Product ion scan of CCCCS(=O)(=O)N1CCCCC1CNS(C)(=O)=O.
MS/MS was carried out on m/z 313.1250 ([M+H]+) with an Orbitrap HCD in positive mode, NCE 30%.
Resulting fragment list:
{"mz": [57.070, 81.069, 84.080, 98.096, 108.011, 150.058, 193.100], "intensity": [22, 19, 40, 56, 32, 90, 100]}
